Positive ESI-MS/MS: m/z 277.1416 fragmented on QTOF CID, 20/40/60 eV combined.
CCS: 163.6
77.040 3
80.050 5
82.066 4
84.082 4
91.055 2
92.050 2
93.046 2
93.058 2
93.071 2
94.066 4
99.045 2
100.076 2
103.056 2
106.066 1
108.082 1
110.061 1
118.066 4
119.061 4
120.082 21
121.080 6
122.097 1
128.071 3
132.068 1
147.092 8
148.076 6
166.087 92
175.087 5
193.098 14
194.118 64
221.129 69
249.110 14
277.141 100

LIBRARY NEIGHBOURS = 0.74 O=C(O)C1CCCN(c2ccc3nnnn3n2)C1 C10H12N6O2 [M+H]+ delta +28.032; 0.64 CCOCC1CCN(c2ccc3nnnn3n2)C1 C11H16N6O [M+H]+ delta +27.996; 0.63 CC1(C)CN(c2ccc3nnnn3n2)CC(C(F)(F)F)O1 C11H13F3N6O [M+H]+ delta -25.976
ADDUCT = [M+H]+
NEUTRAL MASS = 276.1335
CANDIDATE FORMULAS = C17H21FS (-1.7 ppm), C12H16N6O2 (+3.1 ppm), C17H18F2O (+6.3 ppm); 17 CHNOPSFCl formulas within 10 ppm
FORMULA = C12H16N6O2
DIAGNOSTIC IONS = 84.082 = tetrahydropyridinium (piperidine type)
GROUPS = ester; piperidine
SMILES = CCOC(=O)C1CCCN(c2ccc3nnnn3n2)C1
